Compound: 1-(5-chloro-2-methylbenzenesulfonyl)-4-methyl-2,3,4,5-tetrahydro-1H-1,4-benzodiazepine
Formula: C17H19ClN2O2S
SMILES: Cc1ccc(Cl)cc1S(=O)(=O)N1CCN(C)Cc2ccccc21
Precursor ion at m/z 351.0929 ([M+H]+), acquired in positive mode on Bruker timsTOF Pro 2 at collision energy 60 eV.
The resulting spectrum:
m/z 89.039, Int. 2
m/z 90.046, Int. 2
m/z 91.055, Int. 20
m/z 106.066, Int. 3
m/z 117.058, Int. 32
m/z 118.066, Int. 100
m/z 120.082, Int. 8
m/z 130.066, Int. 30
m/z 132.081, Int. 4
m/z 133.077, Int. 9
m/z 146.097, Int. 3
m/z 147.093, Int. 12
m/z 161.108, Int. 10
Collision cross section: 173.2
